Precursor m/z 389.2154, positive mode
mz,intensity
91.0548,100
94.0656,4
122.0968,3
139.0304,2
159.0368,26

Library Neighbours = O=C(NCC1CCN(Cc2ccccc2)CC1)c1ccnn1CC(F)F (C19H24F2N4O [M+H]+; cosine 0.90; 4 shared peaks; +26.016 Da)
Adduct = [M+H]+
Formula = C21H26F2N4O
Smiles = Cn1cc(C(=O)NCC2CN(Cc3ccccc3)CC23CCC3)c(C(F)F)n1
Instrument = Bruker timsTOF Pro 2
Collision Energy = 60 eV
Ccs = 191.4
